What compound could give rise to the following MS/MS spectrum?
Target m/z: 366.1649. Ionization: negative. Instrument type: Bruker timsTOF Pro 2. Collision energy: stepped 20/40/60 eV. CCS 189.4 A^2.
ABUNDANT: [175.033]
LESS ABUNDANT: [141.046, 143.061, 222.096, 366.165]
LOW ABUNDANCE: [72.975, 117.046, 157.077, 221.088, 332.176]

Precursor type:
[M-H]-
Monoisotopic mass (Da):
367.1718
Precursor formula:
C21H24N3OS-
List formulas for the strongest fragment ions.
222.096 C12H16NOS-; 175.033 C9H7N2S-; 143.061 C9H7N2-
Neutral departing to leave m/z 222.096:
C9H8N2
What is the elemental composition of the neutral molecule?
C21H25N3OS
Double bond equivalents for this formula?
11
Structure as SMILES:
CC(CCc1ccccc1)NC(=O)CSC(C)c1nc2ccccc2[nH]1
Compound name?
2-{[1-(1H-1,3-benzodiazol-2-yl)ethyl]sulfanyl}-N-(4-phenylbutan-2-yl)acetamide
